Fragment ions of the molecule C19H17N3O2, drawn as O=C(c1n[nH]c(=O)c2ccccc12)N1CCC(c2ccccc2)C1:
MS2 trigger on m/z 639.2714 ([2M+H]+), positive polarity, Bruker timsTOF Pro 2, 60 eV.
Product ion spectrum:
30-100%:
131.0860 / 173.0354
5-30%:
91.0542 / 145.0402 / 148.1128 / 202.0606 / 202.0653
0-5%:
148.1063 / 197.1316
